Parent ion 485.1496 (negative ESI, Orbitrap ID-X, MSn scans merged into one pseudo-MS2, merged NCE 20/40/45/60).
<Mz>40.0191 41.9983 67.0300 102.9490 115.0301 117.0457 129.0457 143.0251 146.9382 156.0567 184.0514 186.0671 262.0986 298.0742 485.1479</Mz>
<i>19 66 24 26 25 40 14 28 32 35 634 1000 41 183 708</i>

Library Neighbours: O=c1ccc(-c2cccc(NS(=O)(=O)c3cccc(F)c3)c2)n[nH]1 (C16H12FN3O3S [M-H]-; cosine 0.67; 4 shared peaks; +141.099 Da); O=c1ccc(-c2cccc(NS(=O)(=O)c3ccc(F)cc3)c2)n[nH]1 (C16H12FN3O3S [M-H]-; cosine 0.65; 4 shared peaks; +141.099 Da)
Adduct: [M-H]-
Neutral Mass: 486.1571
Candidate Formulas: C17H33F3O8S2 (0.0 ppm), C26H23ClN6O2 (-0.5 ppm), C24H36ClO2PS2 (-2.9 ppm), C12H27F4N8O4PS (+3.9 ppm), C11H23F5N10O4S (+5.0 ppm); 194 CHNOPSFCl formulas within 5 ppm
Formula: C26H23ClN6O2
Class: Anilides
Smiles: O=C(Nc1ccc(C2=NCCN2)cc1)c1ccc(C(=O)Nc2ccc(C3=NCCN3)cc2)c(Cl)c1
Name: Wander
